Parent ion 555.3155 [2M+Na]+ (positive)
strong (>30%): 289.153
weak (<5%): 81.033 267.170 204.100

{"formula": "C14H22N2O3", "precursor_ion": "C28H44N4NaO6+", "rdbe": "5", "groups": "urea, furan", "smiles": "CC(C)NC(=O)N(Cc1ccco1)CC1CCCO1", "instrument": "Bruker timsTOF Pro 2", "collision_energy": "20/40/60 eV combined", "ccs": "234.7"}
